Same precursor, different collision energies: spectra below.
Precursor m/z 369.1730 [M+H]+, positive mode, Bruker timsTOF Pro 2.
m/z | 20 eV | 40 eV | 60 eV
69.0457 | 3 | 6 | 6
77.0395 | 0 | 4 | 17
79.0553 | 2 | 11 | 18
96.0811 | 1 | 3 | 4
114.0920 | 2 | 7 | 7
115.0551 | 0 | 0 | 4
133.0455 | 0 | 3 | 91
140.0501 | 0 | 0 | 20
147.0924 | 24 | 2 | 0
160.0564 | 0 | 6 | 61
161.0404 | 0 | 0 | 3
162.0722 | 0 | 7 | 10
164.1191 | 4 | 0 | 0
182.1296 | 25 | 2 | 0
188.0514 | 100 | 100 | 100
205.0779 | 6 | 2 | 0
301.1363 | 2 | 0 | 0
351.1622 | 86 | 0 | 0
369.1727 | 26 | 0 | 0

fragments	351.1622 C20H20FN4O+, 188.0514 C11H7FNO+, 160.0564 C10H7FN+
formula	C20H21FN4O2
smiles	O=C(NC1CC(Cn2cccn2)CC1O)c1c[nH]cc1-c1ccccc1F
